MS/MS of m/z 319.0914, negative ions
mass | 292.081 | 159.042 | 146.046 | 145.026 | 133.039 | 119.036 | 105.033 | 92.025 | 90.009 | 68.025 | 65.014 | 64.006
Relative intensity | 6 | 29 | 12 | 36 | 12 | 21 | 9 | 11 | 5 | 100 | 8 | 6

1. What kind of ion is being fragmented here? [M-H]-
2. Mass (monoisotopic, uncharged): 320.0997
3. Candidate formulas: C9H20ClF2N4O2P (+2.0 ppm), C9H14F2N8OS (+2.3 ppm), C14H11F3N6 (-3.3 ppm), C16H14F2N2O3 (+4.5 ppm); 36 CHNOPSFCl formulas within 5 ppm
4. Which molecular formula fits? C14H11F3N6
5. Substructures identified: benzene ring, pyrimidine, trifluoromethyl
6. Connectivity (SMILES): FC(F)(F)c1cccc(CNc2cc(-n3cncn3)ncn2)c1
7. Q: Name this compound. 6-(1H-1,2,4-triazol-1-yl)-N-{[3-(trifluoromethyl)phenyl]methyl}pyrimidin-4-amine
8. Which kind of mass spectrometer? Orbitrap ID-X
9. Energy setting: NCE 60
